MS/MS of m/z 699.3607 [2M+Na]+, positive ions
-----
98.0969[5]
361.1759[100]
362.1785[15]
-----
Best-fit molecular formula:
C18H22N6O
Interpreted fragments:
98.0969 C6H12N+
Canonical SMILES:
Cc1cc(C)n(-c2ccc(-c3noc(CN4CCCC4C)n3)cn2)n1
Which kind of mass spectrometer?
Bruker timsTOF Pro 2
Which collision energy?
20/40/60 eV combined
CCS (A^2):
269.0
